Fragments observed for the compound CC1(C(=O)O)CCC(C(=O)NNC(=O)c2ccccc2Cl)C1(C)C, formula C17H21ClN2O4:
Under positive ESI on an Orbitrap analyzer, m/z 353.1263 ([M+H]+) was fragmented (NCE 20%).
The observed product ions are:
335.1151 3
284.0923 3
183.1012 9
171.0316 100
155.1062 27
138.9941 8
137.0957 3
109.1008 4
